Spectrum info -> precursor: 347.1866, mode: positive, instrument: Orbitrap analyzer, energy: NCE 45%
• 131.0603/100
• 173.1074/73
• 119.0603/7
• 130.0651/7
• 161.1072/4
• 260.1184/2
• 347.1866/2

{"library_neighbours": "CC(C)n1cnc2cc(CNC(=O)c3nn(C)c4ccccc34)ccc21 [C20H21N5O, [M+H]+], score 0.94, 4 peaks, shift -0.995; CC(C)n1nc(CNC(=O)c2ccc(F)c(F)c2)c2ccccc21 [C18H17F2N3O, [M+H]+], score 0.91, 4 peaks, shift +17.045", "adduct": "[M+H]+", "candidate_formulas": "C21H22N4O (-0.1 ppm), C15H29F3O3S (+1.1 ppm), C21H30S2 (+1.2 ppm), C14H28F2O7 (-2.8 ppm), C10H25ClF2N8O (-4.2 ppm); 24 CHNOPSFCl formulas within 5 ppm", "formula": "C21H22N4O", "fragments": "173.1074 C11H13N2+, 161.1072 C10H13N2+, 131.0603 C8H7N2+, 130.0651 C9H8N+, 119.0603 C7H7N2+", "diagnostic_ions": "130.0651 = indolylmethyl (quinolinium)", "name": "2-(1H-INDOL-3-YL)-N-{[1-(PROPAN-2-YL)-1H-1,3-BENZODIAZOL-5-YL]METHYL}ACETAMIDE", "smiles": "CC(C)n1cnc2cc(CNC(=O)Cc3c[nH]c4ccccc34)ccc21"}
